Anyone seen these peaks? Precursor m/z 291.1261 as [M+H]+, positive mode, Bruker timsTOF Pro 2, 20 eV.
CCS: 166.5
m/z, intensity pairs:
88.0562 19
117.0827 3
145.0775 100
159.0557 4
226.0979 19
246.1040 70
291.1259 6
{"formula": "C14H15FN4O2", "smiles": "NC(=O)C1CC(F)CN1Cc1nnc(-c2ccccc2)o1", "name": "(2S,4R)-4-fluoro-1-[(5-phenyl-1,3,4-oxadiazol-2-yl)methyl]pyrrolidine-2-carboxamide"}
